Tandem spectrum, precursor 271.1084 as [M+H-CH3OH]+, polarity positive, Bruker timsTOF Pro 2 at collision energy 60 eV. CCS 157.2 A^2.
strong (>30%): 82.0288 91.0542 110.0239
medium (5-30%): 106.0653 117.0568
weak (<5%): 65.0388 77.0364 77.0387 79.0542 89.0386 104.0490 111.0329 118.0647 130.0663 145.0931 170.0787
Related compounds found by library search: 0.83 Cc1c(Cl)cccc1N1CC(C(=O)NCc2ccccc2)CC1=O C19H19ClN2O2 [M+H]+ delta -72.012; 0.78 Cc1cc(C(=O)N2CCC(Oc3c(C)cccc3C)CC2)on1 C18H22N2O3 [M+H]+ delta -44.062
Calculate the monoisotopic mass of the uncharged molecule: 302.1267
What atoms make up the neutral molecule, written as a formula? C16H18N2O4
Determine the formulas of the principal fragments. 118.0647 C8H8N+; 110.0239 C5H4NO2+; 106.0653 C7H8N+; 91.0542 C7H7+; 82.0288 C4H4NO+; 77.0387 C6H5+
Deduced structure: COC(=O)CCN(C(=O)c1cc(C)no1)c1ccccc1C
